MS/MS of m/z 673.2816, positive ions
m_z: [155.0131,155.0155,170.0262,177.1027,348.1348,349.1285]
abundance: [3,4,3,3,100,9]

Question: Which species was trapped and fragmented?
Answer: [2M+Na]+
Question: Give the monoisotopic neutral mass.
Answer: 325.1460
Question: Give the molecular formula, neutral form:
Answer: C15H23N3O3S
Question: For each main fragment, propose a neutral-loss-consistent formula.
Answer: 348.1348 C15H23N3NaO3S+, 177.1027 C10H13N2O+
Question: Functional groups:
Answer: amide, sulfone, pyridine
Question: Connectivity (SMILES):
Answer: c1nc(N(CC)CC)ccc1C(=O)NC1(C)CCS(=O)(=O)C1
Question: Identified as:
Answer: 6-(diethylamino)-N-(3-methyl-1,1-dioxo-1lambda6-thiolan-3-yl)pyridine-3-carboxamide
Question: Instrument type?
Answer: Bruker timsTOF Pro 2
Question: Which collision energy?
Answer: 60 eV
Question: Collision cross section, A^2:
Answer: 265.9
